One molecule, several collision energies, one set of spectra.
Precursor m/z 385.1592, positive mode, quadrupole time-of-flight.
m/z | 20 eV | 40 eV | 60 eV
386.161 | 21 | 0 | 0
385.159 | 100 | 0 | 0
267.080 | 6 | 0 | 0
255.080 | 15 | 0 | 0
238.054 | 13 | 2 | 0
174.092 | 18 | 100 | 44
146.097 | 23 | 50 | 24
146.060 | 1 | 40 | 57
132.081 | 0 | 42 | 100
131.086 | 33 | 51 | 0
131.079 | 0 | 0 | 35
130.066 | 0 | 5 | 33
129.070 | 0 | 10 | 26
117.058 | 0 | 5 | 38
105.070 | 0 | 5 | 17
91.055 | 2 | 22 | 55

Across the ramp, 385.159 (C21H25N2O3S+) is the base peak at the low end and 132.081 (C9H10N+) at the high end.
ADDUCT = [M+H]+
FORMULA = C21H24N2O3S
SMILES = CC(=O)N1CCCc2ccc(S(=O)(=O)N3Cc4ccccc4CC3C)cc21
NAME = 1-{7-[(3-methyl-1,2,3,4-tetrahydroisoquinolin-2-yl)sulfonyl]-1,2,3,4-tetrahydroquinolin-1-yl}ethan-1-one
